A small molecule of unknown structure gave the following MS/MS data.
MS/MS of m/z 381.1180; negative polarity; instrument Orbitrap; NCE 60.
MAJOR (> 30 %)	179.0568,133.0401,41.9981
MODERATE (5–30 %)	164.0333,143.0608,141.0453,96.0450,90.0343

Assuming [M-H]-, what neutral mass results? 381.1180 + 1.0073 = 382.1253 Da.
We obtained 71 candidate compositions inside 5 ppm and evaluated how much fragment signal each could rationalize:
C17H17F3N4O3 0.0 ppm, 100%
C15H14N10O3 +0.6 ppm, 100%
C15H22N6O2S2 +1.9 ppm, 100%
Rather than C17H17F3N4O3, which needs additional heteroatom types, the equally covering C15H14N10O3 is selected (+0.6 ppm, RDBE 14).
Proposed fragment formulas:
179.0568 C7H7N4O2-, loss of C8H6N6O
133.0401 C7H5N2O-, loss of C8H8N8O2
90.0343 C6H4N-, loss of C9H9N9O3
41.9981 CNO-, loss of C14H13N9O2; cyanate
Output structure Cn1ccnc1C1(CNC(=O)c2ccc(-c3nn[nH]n3)cn2)NC(=O)NC1=O, formula C15H14N10O3.
